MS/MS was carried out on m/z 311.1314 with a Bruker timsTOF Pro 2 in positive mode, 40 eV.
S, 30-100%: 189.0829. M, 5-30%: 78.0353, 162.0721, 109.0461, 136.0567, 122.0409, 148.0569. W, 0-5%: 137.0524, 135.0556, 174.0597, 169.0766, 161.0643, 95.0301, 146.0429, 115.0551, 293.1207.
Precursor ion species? [M+H]+. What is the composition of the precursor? C17H16FN4O+. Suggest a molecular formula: C17H15FN4O. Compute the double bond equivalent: 12. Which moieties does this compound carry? amide; benzene ring; pyridine; pyrazole; aryl fluoride. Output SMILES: O=C(NCCc1ccn(-c2ccc(F)cc2)n1)c1ccccn1.
